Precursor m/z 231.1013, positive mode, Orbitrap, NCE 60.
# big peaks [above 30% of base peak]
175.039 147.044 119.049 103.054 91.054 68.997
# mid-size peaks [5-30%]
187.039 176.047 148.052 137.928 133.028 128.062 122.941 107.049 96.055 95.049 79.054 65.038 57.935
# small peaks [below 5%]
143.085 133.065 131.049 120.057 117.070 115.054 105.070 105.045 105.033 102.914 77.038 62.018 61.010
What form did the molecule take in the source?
[M+H]+
How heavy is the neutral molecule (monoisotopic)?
230.0943
Which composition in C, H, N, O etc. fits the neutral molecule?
C14H14O3
Compound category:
Hydroxycoumarins
Candidate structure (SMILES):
CC(C)=CCc1cc2ccc(=O)oc2cc1O
Record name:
Demethylsuberosin
Where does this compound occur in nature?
Angelica gigas, Brosimum rubescens and others
